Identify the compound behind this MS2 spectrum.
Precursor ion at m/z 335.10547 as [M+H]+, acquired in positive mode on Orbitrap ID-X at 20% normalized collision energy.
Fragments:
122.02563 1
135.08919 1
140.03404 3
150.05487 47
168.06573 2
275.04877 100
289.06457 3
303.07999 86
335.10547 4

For [M+H]+ the neutral molecule weighs 335.10547 - 1.0073 = 334.0982.
45 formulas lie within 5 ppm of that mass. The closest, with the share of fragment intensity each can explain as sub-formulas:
C11H19ClN6O2S +1.0 ppm, 98%
C10H19N6O3PS +1.5 ppm, 100%
C16H18N2O4S -1.6 ppm, 100%
C9H18N8O2S2 -3.7 ppm, 98%
Result: C16H18N2O4S (-1.6 ppm, RDBE 9). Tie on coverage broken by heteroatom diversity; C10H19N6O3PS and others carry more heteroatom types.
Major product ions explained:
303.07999 C15H15N2O3S+, loss of methanol (CH4O)
275.04877 C13H11N2O3S+, loss of C3H8O
150.05487 C8H8NO2+, loss of C8H11NO2S
Product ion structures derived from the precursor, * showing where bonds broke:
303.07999 *C(=O)c1c(NC(=O)c2cccnc2OCC)sc(C)c1C
150.05487 *C(=O)c1cccnc1OCC
We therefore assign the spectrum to CCOc1ncccc1C(=O)Nc1sc(C)c(C)c1C(=O)OC, a compound of formula C16H18N2O4S.
